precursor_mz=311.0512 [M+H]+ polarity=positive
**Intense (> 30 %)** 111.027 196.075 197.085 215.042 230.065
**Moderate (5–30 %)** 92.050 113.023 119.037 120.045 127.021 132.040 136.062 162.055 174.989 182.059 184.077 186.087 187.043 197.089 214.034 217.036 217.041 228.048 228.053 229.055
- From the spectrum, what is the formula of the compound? C13H14N2O3S2
- Formula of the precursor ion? C13H15N2O3S2+
- Label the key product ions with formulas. 120.045 C7H6NO+; 119.037 C7H5NO+; 111.027 C6H7S+
- Annotation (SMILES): c1ccc(C(N)=O)c(NS(=O)(=O)c2cc(C)sc2C)c1
- Instrument: Bruker timsTOF Pro 2
- Energy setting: 40 eV
- CCS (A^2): 162.9
